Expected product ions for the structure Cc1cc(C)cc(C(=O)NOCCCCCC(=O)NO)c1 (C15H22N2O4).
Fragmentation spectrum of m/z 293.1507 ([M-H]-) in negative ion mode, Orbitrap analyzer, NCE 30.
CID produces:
146.0822 999
164.0717 690
41.9982 369
148.0768 158
57.9931 143
128.0716 73
129.0556 67
120.0818 64
